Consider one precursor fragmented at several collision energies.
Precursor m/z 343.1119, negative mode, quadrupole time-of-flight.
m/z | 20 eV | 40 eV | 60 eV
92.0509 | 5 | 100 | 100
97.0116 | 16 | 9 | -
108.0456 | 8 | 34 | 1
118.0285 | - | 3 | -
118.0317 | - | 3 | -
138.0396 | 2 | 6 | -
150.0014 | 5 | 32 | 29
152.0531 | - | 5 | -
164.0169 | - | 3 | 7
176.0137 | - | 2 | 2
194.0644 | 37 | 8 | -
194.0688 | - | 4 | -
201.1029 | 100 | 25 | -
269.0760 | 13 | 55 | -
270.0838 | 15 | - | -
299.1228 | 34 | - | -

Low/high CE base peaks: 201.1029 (C12H13N2O-) / 92.0509 (C6H6N-).
adduct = [M-H]-
fragments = 299.1228 C17H19N2OS-, 270.0838 C15H14N2OS-, 269.0760 C15H13N2OS-, 201.1029 C12H13N2O-, 194.0644 C10H12NOS-, 150.0014 C7H4NOS-, 108.0456 C6H6NO-, 97.0116 C5H5S-
formula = C18H20N2O3S
smiles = c1cc(CN(CC)C2CCN(c3ccccc3)C2=O)c(C(=O)O)s1
